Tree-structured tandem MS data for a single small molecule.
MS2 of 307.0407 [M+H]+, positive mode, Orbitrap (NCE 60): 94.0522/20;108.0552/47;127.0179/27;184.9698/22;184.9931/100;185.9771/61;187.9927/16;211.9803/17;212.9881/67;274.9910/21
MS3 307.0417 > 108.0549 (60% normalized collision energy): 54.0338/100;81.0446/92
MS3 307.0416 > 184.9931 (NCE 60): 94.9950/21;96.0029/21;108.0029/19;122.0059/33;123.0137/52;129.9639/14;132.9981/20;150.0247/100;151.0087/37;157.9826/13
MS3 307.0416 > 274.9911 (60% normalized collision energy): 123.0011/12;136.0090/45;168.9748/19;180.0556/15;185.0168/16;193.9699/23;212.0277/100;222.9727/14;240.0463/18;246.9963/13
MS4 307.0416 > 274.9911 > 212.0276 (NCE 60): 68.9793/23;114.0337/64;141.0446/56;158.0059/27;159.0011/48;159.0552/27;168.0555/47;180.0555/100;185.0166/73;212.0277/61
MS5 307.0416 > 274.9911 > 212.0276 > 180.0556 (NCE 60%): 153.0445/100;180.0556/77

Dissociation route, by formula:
C13H12ClN4OS+ -(C8H6ClNOS)-> C5H6N3+
C13H12ClN4OS+ -(C6H6N2O)-> C7H6ClN2S+
C13H12ClN4OS+ -(CH6N)-> C12H6ClN3OS+
Q: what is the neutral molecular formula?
C13H11ClN4OS
Annotation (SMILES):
COc1ccc(Cl)c2sc(NCc3ncccn3)nc12
